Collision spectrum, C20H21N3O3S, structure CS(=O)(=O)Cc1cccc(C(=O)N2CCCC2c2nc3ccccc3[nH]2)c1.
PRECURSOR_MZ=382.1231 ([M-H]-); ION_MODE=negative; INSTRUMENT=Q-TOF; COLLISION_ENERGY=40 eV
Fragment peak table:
m=106.0384 i=2
m=133.0547 i=5 "C8H7NO-"
m=156.0678 i=3
m=157.0772 i=100 "C10H9N2-"
m=169.0777 i=25 "C11H9N2-"
m=184.0883 i=25 "C11H10N3-"
m=303.1373 i=52 "C19H17N3O-"
m=382.1268 i=5
